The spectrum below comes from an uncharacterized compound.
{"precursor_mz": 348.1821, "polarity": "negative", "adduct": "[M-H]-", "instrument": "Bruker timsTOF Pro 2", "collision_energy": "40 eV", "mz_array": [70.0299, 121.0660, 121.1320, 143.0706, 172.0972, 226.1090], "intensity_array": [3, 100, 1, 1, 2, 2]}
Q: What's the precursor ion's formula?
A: C19H26NO5-
Q: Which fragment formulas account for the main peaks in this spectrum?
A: 121.0660 C8H9O-, 70.0299 C3H4NO-
Q: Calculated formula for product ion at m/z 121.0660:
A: C8H9O-
Q: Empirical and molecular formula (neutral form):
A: C19H27NO5
Q: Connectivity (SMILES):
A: Cc1ccc(C)c(OCCC(=O)NCC(C(=O)O)C2CCOCC2)c1
